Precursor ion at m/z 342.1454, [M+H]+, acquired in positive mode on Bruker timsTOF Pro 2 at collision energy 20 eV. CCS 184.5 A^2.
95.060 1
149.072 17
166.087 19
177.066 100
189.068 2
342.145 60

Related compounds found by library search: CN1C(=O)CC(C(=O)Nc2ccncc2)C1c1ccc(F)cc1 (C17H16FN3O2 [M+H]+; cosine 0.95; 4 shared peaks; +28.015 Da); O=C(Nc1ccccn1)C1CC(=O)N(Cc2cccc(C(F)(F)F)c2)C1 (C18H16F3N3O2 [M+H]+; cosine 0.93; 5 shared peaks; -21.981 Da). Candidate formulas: C11H19N9O2S (-0.3 ppm), C18H19N3O4 (+1.7 ppm), C9H18F3N9S (+6.8 ppm), C16H18F3N3O2 (+8.8 ppm); 54 CHNOPSFCl formulas within 10 ppm. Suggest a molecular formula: C18H19N3O4. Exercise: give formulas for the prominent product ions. 177.066 C9H9N2O2+; 166.087 C9H12NO2+; 149.072 C8H9N2O+. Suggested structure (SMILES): COc1ccc(N2CC(C(=O)Nc3ccncc3)CC2=O)c(OC)c1.
